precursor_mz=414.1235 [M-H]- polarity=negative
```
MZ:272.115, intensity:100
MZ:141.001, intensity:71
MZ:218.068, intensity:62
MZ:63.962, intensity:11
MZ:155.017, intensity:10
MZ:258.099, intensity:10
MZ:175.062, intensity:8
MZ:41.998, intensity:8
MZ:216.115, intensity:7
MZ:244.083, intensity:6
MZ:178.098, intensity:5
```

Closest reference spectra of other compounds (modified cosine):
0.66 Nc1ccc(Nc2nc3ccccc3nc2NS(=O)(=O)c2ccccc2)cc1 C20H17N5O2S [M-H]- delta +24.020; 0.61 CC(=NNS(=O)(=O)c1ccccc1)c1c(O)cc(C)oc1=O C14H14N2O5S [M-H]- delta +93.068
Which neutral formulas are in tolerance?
C21H28Cl2FNS (+1.0 ppm), C19H21N5O4S (-1.6 ppm), C18H19FN7O2P (-3.4 ppm); 86 CHNOPSFCl formulas within 5 ppm
Suggest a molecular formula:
C19H21N5O4S
Molecular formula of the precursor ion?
C19H20N5O4S-
Fragmentation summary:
272.115 C13H14N5O2-; 218.068 C9H8N5O2-; 141.001 C6H5O2S-
Anyone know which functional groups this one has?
amide; sulfone; benzene ring; pyrazole
Structure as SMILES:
CCC(CS(=O)(=O)c1ccccc1)NC(=O)c1cnn(-c2ccc(=O)[nH]n2)c1C
What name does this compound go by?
N-[1-(benzenesulfonyl)butan-2-yl]-5-methyl-1-(6-oxo-1,6-dihydropyridazin-3-yl)-1H-pyrazole-4-carboxamide
Which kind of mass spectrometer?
Orbitrap ID-X
Collision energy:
NCE 45
